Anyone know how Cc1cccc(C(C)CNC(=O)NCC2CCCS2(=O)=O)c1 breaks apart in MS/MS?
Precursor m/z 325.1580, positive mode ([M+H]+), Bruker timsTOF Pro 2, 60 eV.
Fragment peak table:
TALL (>30%): [105.071, 133.032]
MEDIUM (5-30%): [67.055, 69.071, 77.040, 79.055, 82.066, 85.012, 89.006, 103.055, 105.037, 150.059]
SHORT (<5%): [65.040, 77.006, 80.050, 81.058, 84.082, 91.055, 97.012, 131.086]
